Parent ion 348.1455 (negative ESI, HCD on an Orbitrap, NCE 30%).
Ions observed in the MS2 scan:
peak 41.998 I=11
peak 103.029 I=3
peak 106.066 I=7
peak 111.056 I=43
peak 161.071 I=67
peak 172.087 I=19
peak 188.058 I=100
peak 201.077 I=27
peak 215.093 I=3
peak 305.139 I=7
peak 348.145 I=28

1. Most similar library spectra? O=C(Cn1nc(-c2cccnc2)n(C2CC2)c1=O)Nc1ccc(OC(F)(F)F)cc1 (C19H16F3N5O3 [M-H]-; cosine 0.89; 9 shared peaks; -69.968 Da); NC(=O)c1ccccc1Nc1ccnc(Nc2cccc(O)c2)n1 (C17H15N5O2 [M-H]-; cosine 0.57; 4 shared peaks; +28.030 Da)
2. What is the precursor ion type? [M-H]-
3. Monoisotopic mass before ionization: 349.1539
4. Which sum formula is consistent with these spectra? C19H19N5O2
5. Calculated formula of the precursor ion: C19H18N5O2-
6. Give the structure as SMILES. Cc1ccccc1NC(=O)Cn1nc(-c2cccnc2)n(C2CC2)c1=O
